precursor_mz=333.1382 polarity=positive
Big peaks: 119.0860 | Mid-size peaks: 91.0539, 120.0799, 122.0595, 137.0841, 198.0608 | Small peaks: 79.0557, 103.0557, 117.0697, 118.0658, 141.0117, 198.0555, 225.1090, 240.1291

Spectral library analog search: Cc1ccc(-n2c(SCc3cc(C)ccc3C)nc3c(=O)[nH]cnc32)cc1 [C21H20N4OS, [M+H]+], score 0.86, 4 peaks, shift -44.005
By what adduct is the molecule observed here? [M+H]+
Formula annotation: C16H20N4O2S
Putative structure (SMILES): Cc1cccc(C)c1CN(C)C(=O)NCc1nc(C(N)=O)cs1
Instrument: Bruker timsTOF Pro 2
CE: 40 eV
Collision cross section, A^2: 185.4
